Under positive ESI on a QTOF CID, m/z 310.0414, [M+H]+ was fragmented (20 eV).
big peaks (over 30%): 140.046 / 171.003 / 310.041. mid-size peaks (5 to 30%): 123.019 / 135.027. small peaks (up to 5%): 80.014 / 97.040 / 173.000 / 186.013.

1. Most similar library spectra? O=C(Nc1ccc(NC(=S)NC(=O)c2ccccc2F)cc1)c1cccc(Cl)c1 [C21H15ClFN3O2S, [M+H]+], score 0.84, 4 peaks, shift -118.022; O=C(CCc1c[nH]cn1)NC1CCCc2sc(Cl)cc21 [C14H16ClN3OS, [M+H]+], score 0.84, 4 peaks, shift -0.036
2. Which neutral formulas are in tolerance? C13H12ClN3O2S (+0.8 ppm), C8H6F3N5O5 (+6.5 ppm), C11H11ClF3N3S (+8.7 ppm); 69 CHNOPSFCl formulas within 10 ppm
3. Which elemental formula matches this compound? C13H12ClN3O2S
4. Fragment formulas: 171.003 C8H8ClS+; 140.046 C5H6N3O2+; 135.027 C8H7S+; 123.019 C5H3N2O2+
5. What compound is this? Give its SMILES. O=C(NC1CCCc2sc(Cl)cc21)c1ccc(=O)[nH]n1
